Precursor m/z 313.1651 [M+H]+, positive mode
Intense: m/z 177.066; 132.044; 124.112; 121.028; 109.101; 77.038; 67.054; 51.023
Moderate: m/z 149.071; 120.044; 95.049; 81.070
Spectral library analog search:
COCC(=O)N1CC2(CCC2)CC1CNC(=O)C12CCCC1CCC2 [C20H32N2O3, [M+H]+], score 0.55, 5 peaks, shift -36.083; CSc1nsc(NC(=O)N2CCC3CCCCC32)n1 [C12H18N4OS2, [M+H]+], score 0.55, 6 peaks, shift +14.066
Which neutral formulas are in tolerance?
C16H24O6 (+1.7 ppm), C17H20N4O2 (-2.6 ppm), C10H25FN6S2 (+3.9 ppm), C10H20N10S (-4.8 ppm); 16 CHNOPSFCl formulas within 5 ppm
Formula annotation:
C17H20N4O2
Fragment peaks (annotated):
124.112 C8H14N+; 109.101 C8H13+; 67.054 C5H7+
Which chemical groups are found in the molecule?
amide; benzene ring
Identify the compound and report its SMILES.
O=C(Cn1nnc2ccccc2c1=O)NCCC1=CCCCC1
Which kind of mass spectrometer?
Orbitrap ID-X, MSn scans merged into one pseudo-MS2
CE:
NCE 15/20/40/60 merged
